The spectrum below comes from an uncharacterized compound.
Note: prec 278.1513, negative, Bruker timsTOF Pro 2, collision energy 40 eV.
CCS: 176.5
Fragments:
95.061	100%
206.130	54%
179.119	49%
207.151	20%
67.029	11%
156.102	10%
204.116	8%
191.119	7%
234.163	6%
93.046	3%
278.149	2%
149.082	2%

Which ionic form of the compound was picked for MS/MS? [M-H]-. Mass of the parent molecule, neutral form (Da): 279.1583. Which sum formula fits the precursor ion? C14H20N3O3-. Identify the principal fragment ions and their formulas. 206.130 C11H16N3O-, 179.119 C10H15N2O-, 95.061 C5H7N2-. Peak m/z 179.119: C10H15N2O-. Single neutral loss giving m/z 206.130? C3H4O2. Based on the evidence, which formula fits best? C14H21N3O3. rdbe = 6. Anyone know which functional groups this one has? carboxylic acid, amide, piperidine, pyrazole. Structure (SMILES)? CCn1cc(C(=O)N2CCCCC2CCC(=O)O)cn1.
